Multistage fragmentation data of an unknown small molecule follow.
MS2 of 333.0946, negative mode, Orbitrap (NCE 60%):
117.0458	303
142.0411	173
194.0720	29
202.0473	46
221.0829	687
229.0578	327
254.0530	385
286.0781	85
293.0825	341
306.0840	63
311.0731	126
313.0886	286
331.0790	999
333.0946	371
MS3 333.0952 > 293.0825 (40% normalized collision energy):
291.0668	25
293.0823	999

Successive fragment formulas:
C19H11F2N4- -(F2H2)-> C19H9N4-
PRECURSOR_TYPE: [M-H]-. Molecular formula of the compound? C19H12F2N4. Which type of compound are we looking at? Diazines / Pyrimidines and pyrimidine derivatives. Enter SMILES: Fc1ccc(Nc2nc(-c3ccncc3)nc3ccccc23)cc1F.
